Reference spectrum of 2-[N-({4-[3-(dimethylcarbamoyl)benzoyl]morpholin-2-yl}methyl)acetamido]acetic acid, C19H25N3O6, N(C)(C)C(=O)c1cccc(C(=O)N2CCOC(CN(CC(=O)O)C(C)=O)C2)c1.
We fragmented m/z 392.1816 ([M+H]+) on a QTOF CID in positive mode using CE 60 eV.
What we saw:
# Strong (over 30%)
148.0770 / 176.0716
# Medium (5 to 30%)
75.0238 / 91.0549 / 103.0186 / 105.0342 / 120.0817 / 133.0296 / 149.0248
# Weak (up to 5%)
79.0550 / 84.0816 / 112.0769 / 121.0292
CCS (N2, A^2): 187.9
